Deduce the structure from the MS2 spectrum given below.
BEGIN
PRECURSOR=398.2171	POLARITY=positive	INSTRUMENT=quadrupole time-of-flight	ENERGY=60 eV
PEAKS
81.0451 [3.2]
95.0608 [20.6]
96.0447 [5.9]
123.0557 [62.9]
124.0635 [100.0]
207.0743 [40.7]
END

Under [M+H]+, neutral M equals 398.2171 - 1.0073 = 397.2098 Da.
Accurate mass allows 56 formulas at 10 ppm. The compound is C19H26F3N5O (+2.2 ppm, 8 rings plus double bonds).
Key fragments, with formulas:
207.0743 C8H10F3N2O+, loss of C11H17N3
123.0557 C6H7N2O+, loss of C13H20F3N3
96.0447 C5H6NO+, loss of C14H21F3N4
95.0608 C5H7N2+, loss of C14H20F3N3O
81.0451 C4H5N2+, loss of C15H22F3N3O
Structural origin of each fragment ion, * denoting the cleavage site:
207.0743 *Cc1c(C)nn(C)c1OCC(F)(F)F
95.0608 *c1c(C)nn(C)c1*
Candidate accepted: Cc1cccc(NCC2CCN(Cc3c(C)nn(C)c3OCC(F)(F)F)C2)n1, C19H26F3N5O.
